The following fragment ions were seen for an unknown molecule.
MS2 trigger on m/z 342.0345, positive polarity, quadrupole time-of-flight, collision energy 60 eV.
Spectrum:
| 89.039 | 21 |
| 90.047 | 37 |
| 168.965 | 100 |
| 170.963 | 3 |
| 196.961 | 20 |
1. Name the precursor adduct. [M+H]+
2. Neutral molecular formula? C14H16BrNO4
3. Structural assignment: Cc1ccc(Br)cc1C(=O)N1CCOC(CC(=O)O)C1
